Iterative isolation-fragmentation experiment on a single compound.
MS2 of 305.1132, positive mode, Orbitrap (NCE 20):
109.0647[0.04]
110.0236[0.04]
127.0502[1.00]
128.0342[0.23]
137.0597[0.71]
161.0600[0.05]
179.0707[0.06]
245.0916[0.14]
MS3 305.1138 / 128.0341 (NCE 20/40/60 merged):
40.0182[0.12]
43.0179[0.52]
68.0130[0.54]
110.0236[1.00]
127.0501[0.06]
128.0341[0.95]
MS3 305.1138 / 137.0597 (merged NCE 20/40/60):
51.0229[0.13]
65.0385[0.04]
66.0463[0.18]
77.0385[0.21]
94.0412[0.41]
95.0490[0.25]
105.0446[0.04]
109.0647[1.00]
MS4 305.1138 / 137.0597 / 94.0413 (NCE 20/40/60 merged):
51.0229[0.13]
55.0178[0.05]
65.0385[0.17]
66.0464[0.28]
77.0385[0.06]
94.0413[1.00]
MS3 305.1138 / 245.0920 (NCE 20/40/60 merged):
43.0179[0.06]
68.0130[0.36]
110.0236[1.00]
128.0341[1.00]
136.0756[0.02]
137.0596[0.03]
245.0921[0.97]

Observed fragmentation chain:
C15H17N2O5+, minus C7H8N2O3 gives C8H9O2+, minus C2H3O gives C6H6O+
C15H17N2O5+, minus C2H4O2 gives C13H13N2O3+
1. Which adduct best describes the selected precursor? [M+H]+
2. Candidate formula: C15H16N2O5
3. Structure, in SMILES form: COc1cccc(C(CC(=O)O)NC(=O)c2ncoc2C)c1
